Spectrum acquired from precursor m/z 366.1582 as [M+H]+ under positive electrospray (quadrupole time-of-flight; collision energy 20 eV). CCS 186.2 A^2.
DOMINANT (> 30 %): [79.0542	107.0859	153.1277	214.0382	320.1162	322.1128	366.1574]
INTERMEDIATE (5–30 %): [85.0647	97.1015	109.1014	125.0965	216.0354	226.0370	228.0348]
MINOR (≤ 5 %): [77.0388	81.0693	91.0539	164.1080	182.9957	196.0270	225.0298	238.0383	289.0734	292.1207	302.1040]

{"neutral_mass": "365.1506", "precursor_ion": "C18H25ClN3O3+", "fragments": "320.1162 C16H19ClN3O2+; 214.0382 C8H9ClN3O2+; 153.1277 C10H17O+; 107.0859 C8H11+; 79.0542 C6H7+", "neutral_losses": "C2H6O (ethanol) to 320.1162", "formula": "C18H24ClN3O3", "rdbe": "8", "groups": "amide, pyridine, aryl chloride", "name": "3-chloro-N2-{3-ethoxyspiro[3.4]octan-1-yl}-N2-methylpyridine-2,5-dicarboxamide", "smiles": "CCOC1CC(N(C)C(=O)c2ncc(C(N)=O)cc2Cl)C12CCCC2"}
